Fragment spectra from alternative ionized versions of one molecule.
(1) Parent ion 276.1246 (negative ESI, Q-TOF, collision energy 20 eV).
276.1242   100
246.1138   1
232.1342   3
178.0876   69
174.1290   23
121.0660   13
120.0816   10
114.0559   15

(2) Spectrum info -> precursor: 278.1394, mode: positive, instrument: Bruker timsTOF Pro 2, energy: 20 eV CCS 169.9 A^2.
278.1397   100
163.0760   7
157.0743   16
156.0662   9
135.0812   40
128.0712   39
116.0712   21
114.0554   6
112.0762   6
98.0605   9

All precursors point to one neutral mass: 277.1319 from 276.1246 as [M-H]-, 277.1321 from 278.1394 as [M+H]+.
Formula	C15H19NO4
Fragments	from the [M+H]+ precursor, 157.0743 C7H11NO3+, 156.0662 C7H10NO3+, 135.0812 C9H11O+, 128.0712 C6H10NO2+, 116.0712 C5H10NO2+
Smiles	Cc1ccc(OCC(=O)N2CCC(C(=O)O)C2)cc1C
